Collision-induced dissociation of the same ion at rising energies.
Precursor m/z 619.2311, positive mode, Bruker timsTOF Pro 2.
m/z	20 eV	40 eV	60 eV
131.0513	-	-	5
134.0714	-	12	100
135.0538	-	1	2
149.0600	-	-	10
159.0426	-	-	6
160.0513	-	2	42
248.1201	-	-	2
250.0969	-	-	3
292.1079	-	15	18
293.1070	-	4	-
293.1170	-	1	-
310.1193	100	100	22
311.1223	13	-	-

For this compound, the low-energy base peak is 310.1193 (C17H16N3O3+) and the high-energy base peak is 134.0714 (C7H8N3+).
Adduct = [2M+H]+
Fragments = 310.1193 C17H16N3O3+; 292.1079 C17H14N3O2+; 160.0513 C8H6N3O+; 134.0714 C7H8N3+
Formula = C17H15N3O3
Smiles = c1cccc(C(=O)O)c1CCC(=O)Nc1nc2ccccc2[nH]1
